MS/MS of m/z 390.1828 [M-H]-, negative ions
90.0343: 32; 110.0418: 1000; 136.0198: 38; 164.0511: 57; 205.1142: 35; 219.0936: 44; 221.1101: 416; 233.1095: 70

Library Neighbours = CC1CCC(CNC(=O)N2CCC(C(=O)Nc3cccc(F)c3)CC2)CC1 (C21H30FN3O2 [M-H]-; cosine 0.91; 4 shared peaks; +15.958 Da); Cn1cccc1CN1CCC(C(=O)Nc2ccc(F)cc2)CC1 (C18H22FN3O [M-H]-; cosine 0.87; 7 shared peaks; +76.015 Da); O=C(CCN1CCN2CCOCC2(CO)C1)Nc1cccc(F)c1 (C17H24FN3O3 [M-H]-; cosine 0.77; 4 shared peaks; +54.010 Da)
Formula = C20H26FN3O4
Fragments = 233.1095 C13H14FN2O-, 221.1101 C12H14FN2O-, 219.0936 C12H12FN2O-, 205.1142 C12H14FN2-, 110.0418 C6H5FN-
Smiles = O=C(O)CN1CCCCC(N2CCC(C(=O)Nc3ccc(F)cc3)CC2)C1=O
Instrument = Bruker timsTOF Pro 2
Collision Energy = 60 eV
Ccs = 189.8
